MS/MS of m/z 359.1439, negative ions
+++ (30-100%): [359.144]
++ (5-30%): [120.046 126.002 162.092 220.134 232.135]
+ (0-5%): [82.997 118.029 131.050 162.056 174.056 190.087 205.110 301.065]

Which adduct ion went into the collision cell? [M-H]-
Monoisotopic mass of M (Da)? 360.1508
Which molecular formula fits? C19H24N2O3S
What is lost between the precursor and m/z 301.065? C4H10
Index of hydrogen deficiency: 9
Functional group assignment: amide, methoxy, benzene ring, thiophene
What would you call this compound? N-[1-(4-methoxyphenyl)-2-methylpropyl]-3-[(thiophen-3-yl)formamido]propanamide
Candidate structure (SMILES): COc1ccc(C(NC(=O)CCNC(=O)c2ccsc2)C(C)C)cc1
Instrument: Bruker timsTOF Pro 2
CE: 20/40/60 eV combined
CCS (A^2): 188.4
